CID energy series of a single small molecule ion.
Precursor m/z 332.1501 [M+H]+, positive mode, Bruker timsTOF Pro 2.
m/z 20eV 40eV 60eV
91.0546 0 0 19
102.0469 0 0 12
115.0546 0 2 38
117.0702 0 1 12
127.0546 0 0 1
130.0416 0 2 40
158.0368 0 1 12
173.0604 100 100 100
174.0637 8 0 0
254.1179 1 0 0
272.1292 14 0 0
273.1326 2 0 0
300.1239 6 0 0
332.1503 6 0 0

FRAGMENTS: 272.1292 C16H18NO3+; 173.0604 C11H9O2+; 158.0368 C10H6O2+; 130.0416 C9H6O+; 117.0702 C9H9+; 115.0546 C9H7+; 102.0469 C8H6+; 91.0546 C7H7+
FORMULA: C18H21NO5
SMILES: N(C(=O)c1coc2ccc(CC)cc12)C1(C(=O)OC)CCOCC1
